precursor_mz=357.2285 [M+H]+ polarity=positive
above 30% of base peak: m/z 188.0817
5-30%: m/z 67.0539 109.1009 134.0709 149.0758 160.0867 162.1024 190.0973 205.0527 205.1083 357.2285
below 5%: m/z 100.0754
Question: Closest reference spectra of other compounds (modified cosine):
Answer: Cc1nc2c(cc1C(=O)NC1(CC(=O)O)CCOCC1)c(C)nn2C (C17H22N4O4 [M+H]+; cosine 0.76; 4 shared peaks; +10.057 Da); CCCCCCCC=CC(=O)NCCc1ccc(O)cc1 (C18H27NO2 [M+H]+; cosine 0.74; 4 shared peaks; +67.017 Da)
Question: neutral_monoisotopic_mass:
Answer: 356.2212
Question: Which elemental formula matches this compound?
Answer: C20H28N4O2
Question: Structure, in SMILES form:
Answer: CCn1ncc2cc(C(=O)NC3CCC4(CCOCC4)CC3)c(C)nc21
Question: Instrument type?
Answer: Orbitrap ID-X
Question: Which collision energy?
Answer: NCE 45%
